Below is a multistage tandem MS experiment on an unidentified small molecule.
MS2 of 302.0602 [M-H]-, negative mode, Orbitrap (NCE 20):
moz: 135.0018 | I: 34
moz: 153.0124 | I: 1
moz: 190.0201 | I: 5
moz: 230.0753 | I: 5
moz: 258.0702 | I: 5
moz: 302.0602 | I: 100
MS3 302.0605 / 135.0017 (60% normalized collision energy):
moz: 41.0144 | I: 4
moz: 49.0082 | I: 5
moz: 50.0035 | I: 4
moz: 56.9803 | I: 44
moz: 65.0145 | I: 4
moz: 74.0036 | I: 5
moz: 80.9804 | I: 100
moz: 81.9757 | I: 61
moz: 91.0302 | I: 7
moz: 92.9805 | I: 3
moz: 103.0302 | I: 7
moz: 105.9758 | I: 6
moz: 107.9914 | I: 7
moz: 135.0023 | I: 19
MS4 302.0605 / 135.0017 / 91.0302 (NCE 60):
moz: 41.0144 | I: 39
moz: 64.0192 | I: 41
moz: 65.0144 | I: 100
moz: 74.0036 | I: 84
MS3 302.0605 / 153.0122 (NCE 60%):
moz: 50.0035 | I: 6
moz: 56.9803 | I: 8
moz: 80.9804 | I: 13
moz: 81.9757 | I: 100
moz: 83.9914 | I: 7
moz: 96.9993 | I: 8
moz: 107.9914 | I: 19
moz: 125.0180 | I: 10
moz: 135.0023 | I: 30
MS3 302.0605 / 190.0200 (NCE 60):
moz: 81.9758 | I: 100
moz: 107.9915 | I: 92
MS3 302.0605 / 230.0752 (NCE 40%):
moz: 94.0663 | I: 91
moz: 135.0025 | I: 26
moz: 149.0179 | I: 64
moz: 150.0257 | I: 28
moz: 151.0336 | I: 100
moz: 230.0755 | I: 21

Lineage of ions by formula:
C14H12N3O3S-, minus C8H9NO3 gives C6H3N2S-, minus CS gives C5H3N2-
C14H12N3O3S-, minus C5H6NO2 gives C9H6N2OS-
C14H12N3O3S-, minus C2O3 gives C12H12N3S-
Formula: C14H13N3O3S
Smiles: O=C(O)C1CC2CCC1N2C(=O)c1ncnc2ccsc12
